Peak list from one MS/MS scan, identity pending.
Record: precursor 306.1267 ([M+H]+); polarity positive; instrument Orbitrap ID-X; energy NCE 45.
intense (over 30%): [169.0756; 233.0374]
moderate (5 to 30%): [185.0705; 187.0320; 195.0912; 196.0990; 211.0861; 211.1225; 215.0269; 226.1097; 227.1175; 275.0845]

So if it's [M+H]+, the molecule itself is 306.1267 - 1.0073 = 305.1194 Da.
The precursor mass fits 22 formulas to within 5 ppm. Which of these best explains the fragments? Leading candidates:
C15H19N3O2S -1.2 ppm, 100%
C13H13F2N7 -2.1 ppm, 67%
C7H21ClFN7OS -2.2 ppm, 53%
C10H22F2NO5P -3.1 ppm, 30%
C8H16FN9OS +3.8 ppm, 63%
m/z 215.0269 cannot arise from C13H13F2N7, but from C15H19N3O2S it is readily C11H7N2OS+.
In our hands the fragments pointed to C15H19N3O2S: -1.2 ppm, RDBE 8.
Annotated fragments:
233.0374 C11H9N2O2S+, loss of C4H11N
215.0269 C11H7N2OS+, loss of C4H13NO
196.0990 C13H12N2+, loss of C2H8NO2S
195.0912 C13H11N2+, loss of C2H9NO2S
169.0756 C11H9N2+, loss of C4H11NO2S
Suggested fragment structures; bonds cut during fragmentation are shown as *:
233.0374 *c1cccc(Nc2ncccc2S(*)(=O)=O)c1
169.0756 *c1cccc(Nc2ncccc2*)c1
Ontology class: Organoheterocyclic compounds > Pyridines and derivatives > Pyridinesulfonamides
Spectrum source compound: CNS(=O)(=O)c1cccnc1Nc1cccc(C(C)C)c1, C15H19N3O2S.
